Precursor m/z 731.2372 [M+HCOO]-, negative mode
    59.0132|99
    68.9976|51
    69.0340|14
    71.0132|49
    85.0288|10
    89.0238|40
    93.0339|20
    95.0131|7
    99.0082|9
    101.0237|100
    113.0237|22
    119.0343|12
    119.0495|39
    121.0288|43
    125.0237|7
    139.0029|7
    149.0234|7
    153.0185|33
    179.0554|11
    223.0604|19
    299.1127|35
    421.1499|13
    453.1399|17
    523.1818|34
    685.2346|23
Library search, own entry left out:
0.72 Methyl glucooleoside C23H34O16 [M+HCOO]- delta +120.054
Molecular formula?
C31H42O17
Elemental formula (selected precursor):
C32H43O19-
Label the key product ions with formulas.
299.1127 C14H19O7-; 121.0288 C7H5O2-; 119.0495 C8H7O-; 101.0237 C4H5O3-; 89.0238 C3H5O3-; 71.0132 C3H3O2-; 68.9976 C3HO2-; 59.0132 C2H3O2-
Diagnostic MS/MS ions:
113.0237 = hexuronic-acid or hexose ring fragment, 59.0132 = acetate or sugar cross-ring ion
Compound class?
Lipids and lipid-like molecules / Saccharolipids
Notes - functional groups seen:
ester, phenol, alcohol, methoxy, glycoside, benzene ring
Enter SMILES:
CC=C1C(OC2OC(CO)C(O)C(O)C2O)OC=C(C(=O)OC)C1CC(=O)OCC1OC(OCCc2ccc(O)cc2)C(O)C(O)C1O
Identify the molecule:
Nuezhenide
Instrument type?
Orbitrap ID-X
Collision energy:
NCE 15/20/60 merged
